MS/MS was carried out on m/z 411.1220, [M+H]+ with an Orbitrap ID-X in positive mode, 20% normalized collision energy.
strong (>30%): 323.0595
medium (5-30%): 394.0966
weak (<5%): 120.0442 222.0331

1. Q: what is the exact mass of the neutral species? 410.1161
2. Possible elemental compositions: C12H21F3N2O10 (-0.3 ppm), C19H18N6O3S (-3.4 ppm), C16H27O8PS (-4.1 ppm), C12H23F4N4O3PS (-4.2 ppm); 110 CHNOPSFCl formulas within 5 ppm
3. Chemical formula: C19H18N6O3S
4. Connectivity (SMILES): c1(C(=O)NCCC(N)=O)ccc(NC(=O)c2csc(Nc3ccccn3)n2)cc1
